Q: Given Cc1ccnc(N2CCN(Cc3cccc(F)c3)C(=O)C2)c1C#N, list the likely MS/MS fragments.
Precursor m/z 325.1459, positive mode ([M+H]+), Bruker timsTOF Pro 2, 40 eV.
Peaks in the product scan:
• 83.0296, 3
• 109.0451, 100
• 123.0610, 3
• 146.0716, 17
• 152.0875, 13
• 158.0717, 3
• 160.0872, 19
• 172.0875, 2
• 174.1031, 21
• 187.0980, 3
